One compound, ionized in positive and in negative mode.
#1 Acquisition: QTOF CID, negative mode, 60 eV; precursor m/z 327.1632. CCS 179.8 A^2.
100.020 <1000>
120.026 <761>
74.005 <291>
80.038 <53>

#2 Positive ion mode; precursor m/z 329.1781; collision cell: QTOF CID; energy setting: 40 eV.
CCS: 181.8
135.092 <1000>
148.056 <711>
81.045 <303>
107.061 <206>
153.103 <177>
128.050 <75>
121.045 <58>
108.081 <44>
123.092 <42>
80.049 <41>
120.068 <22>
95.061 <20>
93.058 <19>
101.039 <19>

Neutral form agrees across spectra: 328.1705 from 327.1632 as [M-H]-; 328.1708 from 329.1781 as [M+H]+.
Deduce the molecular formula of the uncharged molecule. C18H21FN4O. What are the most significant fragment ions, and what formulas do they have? from the [M-H]- precursor, 120.026 C7H3FN-, 80.038 C4H4N2-. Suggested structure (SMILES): CC(NCC1CCCOC1c1ccn[nH]1)c1ccc(C#N)c(F)c1.
